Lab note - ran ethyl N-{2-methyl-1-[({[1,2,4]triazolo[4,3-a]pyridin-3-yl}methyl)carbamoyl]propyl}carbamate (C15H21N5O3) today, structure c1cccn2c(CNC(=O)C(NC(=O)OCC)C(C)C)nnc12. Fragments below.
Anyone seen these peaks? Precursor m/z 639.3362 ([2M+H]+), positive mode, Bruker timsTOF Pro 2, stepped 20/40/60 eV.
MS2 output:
• 116.070 3% C5H10NO2+
• 120.056 3% C6H6N3+
• 132.057 14% C7H6N3+
• 144.102 4% C7H14NO2+
• 149.083 41% C7H9N4+
• 274.130 9% C13H16N5O2+
• 320.171 100% C15H22N5O3+
